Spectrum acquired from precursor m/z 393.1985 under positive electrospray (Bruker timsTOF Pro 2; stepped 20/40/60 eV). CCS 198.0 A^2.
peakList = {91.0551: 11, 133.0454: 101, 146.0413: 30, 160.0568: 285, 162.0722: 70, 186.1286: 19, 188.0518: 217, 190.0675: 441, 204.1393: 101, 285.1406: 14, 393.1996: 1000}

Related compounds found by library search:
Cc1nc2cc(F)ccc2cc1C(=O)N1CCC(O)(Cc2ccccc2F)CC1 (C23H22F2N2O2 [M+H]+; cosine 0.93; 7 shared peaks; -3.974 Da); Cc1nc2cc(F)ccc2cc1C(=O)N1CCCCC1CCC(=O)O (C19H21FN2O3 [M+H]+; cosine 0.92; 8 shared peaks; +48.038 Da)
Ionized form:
[M+H]+
Formulas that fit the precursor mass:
C16H24N8O4 (-2.1 ppm), C24H25FN2O2 (+3.1 ppm), C17H33N2O4PS (+3.5 ppm), C19H25F5N2O (+6.4 ppm); 85 CHNOPSFCl formulas within 10 ppm
Formula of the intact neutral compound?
C24H25FN2O2
Any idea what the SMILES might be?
Cc1nc2cc(F)ccc2cc1C(=O)N1CCC(CO)(Cc2ccccc2)CC1
Give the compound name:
[4-benzyl-1-(7-fluoro-2-methylquinoline-3-carbonyl)piperidin-4-yl]methanol
